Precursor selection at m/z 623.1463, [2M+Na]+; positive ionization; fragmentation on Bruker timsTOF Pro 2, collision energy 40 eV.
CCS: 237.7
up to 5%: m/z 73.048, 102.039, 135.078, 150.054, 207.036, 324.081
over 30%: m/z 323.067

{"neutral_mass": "300.0780", "formula": "C12H16N2O5S", "smiles": "COc1cncc(S(=O)(=O)N(CCC(=O)O)C2CC2)c1"}
